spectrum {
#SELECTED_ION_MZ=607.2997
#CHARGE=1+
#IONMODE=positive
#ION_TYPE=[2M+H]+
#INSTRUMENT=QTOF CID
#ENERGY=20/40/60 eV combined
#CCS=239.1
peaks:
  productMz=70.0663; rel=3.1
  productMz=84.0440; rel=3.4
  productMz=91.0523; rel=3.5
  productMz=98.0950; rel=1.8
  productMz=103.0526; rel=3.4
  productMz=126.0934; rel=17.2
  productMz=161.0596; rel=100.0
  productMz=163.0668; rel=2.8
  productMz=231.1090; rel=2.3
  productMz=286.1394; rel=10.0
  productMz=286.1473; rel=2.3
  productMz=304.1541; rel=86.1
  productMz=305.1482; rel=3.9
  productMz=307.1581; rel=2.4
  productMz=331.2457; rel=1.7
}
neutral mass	303.1471
formula	C17H21NO4
precursor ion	C34H43N2O8+
fragments	304.1541 C17H22NO4+; 161.0596 C10H9O2+; 103.0526 C8H7+; 91.0523 C7H7+; 84.0440 C4H6NO+; 70.0663 C4H8N+
diagnostic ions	91.0523 = benzyl/tropylium
smiles	CC(CN(C(=O)c1ccc2c(c1)CCOC2)C1CC1)C(=O)O
